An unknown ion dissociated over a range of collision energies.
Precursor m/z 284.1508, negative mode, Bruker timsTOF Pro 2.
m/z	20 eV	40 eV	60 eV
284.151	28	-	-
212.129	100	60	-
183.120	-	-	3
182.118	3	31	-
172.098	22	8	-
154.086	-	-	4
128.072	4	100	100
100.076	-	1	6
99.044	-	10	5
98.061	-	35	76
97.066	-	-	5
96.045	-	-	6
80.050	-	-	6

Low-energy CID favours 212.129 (C11H18NO3-), whereas high-energy CID favours 128.072 (C6H10NO2-).
1. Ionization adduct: [M-H]-
2. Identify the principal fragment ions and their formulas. 212.129 C11H18NO3-, 182.118 C10H16NO2-, 172.098 C8H14NO3-, 128.072 C6H10NO2-, 98.061 C5H8NO-
3. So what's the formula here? C14H23NO5
4. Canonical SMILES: O=C(O)CCN(CC1CCCO1)C(=O)C1CCCOC1
